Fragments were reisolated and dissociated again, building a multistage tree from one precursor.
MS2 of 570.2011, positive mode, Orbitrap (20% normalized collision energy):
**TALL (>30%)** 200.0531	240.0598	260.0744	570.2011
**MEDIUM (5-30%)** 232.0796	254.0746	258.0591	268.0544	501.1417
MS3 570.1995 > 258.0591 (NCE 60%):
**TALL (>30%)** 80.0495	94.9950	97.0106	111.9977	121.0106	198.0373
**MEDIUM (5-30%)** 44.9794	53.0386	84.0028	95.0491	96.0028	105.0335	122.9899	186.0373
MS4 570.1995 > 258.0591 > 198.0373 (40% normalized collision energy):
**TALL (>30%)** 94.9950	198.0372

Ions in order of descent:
C31H32N5O2S2+ -(C17H20N4S)-> C14H12NO2S+ -(C2H4O2)-> C12H8NS+
Q: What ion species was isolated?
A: [M+H]+
Q: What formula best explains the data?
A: C31H31N5O2S2
Q: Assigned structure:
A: COCCCc1sc(-c2ccccc2)nc1C(=O)Nc1ccccc1-c1nc2cc(CN3CCCC3)cnc2s1
